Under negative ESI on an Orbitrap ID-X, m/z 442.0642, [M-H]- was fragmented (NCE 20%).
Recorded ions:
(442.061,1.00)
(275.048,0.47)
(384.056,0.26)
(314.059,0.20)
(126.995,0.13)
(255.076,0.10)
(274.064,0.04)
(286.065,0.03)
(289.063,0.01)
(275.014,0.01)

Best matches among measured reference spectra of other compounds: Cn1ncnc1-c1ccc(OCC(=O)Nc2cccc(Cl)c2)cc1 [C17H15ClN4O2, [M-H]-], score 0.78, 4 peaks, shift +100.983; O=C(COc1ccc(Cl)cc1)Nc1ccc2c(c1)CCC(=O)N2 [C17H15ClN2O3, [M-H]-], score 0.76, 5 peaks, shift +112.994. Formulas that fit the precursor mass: C18H16ClF6NO3 (-1.8 ppm), C21H18ClN3O4S (+1.9 ppm), C16H18ClF4N3O3S (+4.8 ppm); 161 CHNOPSFCl formulas within 5 ppm. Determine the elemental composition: C21H18ClN3O4S. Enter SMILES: C(Oc1ccc(Cl)cc1)C(=O)Nc1nc(-c2ccc3c(c2)NC(=O)C(C)O3)c(C)s1.
